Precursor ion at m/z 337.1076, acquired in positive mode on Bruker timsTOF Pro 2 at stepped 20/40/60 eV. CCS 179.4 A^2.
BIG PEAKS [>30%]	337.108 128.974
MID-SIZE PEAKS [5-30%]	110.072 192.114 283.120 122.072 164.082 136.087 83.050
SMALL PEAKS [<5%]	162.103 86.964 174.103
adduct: [M+H]+
formula: C15H17ClN4O3
fragments: 283.120 C15H15N4O2+; 192.114 C10H14N3O+; 164.082 C8H10N3O+; 136.087 C7H10N3+; 128.974 C5H2ClO2+; 122.072 C6H8N3+; 110.072 C5H8N3+; 83.050 C5H7O+
groups: amide, furan, pyrimidine, aryl chloride
smiles: Cc1nccc(NC2COCCC2NC(=O)c2ccoc2Cl)n1
